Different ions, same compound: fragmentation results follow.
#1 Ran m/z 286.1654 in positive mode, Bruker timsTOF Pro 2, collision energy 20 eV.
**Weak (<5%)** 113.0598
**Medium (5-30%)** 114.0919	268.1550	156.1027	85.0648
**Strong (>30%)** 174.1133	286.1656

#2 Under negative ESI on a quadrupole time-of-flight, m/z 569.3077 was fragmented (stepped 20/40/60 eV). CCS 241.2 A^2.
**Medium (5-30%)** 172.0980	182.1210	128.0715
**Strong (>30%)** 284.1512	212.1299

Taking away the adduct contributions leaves 285.1581 from 286.1654 as [M+H]+; 285.1575 from 569.3077 as [2M-H]-.
Q: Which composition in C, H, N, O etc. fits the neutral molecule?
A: C14H23NO5
Q: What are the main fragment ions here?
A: from the [M+H]+ precursor, 268.1550 C14H22NO4+, 174.1133 C8H16NO3+, 156.1027 C8H14NO2+, 114.0919 C6H12NO+, 85.0648 C5H9O+
Q: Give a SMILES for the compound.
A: O=C(O)CCN(CC1CCCO1)C(=O)C1CCCOC1
